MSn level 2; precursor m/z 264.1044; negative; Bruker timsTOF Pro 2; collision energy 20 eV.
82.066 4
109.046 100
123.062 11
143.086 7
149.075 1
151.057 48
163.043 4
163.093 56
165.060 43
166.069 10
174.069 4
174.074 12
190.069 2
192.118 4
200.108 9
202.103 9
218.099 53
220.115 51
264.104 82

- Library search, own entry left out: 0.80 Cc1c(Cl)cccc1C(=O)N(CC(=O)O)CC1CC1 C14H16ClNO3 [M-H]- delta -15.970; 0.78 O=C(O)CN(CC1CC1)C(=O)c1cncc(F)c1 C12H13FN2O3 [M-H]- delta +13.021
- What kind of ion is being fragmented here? [M-H]-
- Candidate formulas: C14H16FNO3 (+1.0 ppm), C7H16FN7OS (-1.6 ppm), C11H17F2NO4 (-3.3 ppm), C9H20ClN5S (-4.2 ppm), C14H19NO2S (-7.4 ppm); 16 CHNOPSFCl formulas within 10 ppm
- Formula: C14H16FNO3
- Fragment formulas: 220.115 C13H15FNO-, 218.099 C13H13FNO-, 202.103 C13H13FN-, 174.074 C11H9FN-, 166.069 C9H9FNO-, 165.060 C9H8FNO-, 151.057 C9H8FO-, 109.046 C7H6F-
- Parent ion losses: CO2 (carbon dioxide) to 220.115; CH2O2 (formic acid (or H2O + CO)) to 218.099
- Identified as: 2-[N-(cyclopropylmethyl)-1-(3-fluoro-4-methylphenyl)formamido]acetic acid
- Best-matching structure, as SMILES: Cc1ccc(C(=O)N(CC(=O)O)CC2CC2)cc1F
